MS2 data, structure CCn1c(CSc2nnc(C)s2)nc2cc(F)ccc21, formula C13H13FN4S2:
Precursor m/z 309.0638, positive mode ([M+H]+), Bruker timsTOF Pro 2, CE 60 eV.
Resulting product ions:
++ (5–30 %): 83.030, 135.048, 151.067 [C8H8FN2+]
+++ (> 30 %): 95.030, 109.045 [C7H6F+], 110.041, 122.041, 137.052 [C7H6FN2+], 149.051 [C8H6FN2+], 175.067 [C10H8FN2+], 177.082 [C10H10FN2+]
Collision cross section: 167.7
